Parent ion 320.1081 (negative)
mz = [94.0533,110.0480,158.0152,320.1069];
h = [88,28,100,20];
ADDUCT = [M-H]-
FORMULA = C15H19N3O3S
FRAGMENTS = 158.0152 C5H6N2O2S-, 94.0533 C5H6N2-
SMILES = Cc1n[nH]c(C)c1S(=O)(=O)N1CCOC(c2ccccc2)C1
INSTRUMENT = Bruker timsTOF Pro 2
COLLISION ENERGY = 40 eV
CCS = 173.8
